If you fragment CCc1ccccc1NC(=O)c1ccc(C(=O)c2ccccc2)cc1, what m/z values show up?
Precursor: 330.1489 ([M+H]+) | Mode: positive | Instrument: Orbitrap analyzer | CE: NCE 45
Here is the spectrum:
ions = [
    (105.0334, 13, "C7H5O+"),
    (120.0806, 2, "C8H10N+"),
    (153.0697, 11, "C12H9+"),
    (181.0647, 8, "C13H9O+"),
    (209.0596, 100, "C14H9O2+"),
    (330.1484, 3, "C22H20NO2+")
]
